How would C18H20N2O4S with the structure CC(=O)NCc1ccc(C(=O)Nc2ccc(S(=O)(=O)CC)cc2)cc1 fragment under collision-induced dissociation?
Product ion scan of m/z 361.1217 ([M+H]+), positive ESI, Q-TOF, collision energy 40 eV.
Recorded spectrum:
89.039 5.0
90.047 23.3
105.034 2.4
106.066 2.6
118.042 100.0
134.060 14.7
176.072 18.7
180.081 2.8
181.089 8.5
191.074 3.4
208.076 18.2
209.084 44.6
246.058 2.0
274.090 9.3
302.085 12.9
Ion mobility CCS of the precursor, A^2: 175.6
